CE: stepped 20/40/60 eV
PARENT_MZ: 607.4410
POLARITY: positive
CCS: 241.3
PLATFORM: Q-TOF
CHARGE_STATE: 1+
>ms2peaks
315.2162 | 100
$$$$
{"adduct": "[2M+Na]+", "precursor_ion": "C32H56N8NaO2+", "formula": "C16H28N4O", "groups": "urea, pyrazole", "smiles": "Cc1c(CCNC(=O)N2CCC(C)CC(C)C2)cnn1C"}
